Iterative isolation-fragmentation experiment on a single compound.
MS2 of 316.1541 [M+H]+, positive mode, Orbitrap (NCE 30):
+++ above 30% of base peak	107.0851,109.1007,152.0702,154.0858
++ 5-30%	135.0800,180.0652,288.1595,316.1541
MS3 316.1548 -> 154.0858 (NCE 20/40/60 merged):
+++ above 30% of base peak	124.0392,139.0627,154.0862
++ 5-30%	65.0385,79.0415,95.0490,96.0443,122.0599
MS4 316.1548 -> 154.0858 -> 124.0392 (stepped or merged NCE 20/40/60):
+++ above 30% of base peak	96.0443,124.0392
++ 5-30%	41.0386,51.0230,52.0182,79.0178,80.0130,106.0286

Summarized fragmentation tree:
C18H22NO4+ -(C10H10O2)-> C8H12NO2+ -(C2H6)-> C6H6NO2+
State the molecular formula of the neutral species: C18H21NO4. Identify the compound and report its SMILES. COc1ccc(N2C(=O)C3CC(C)=C(C)CC3C2=O)c(OC)c1.
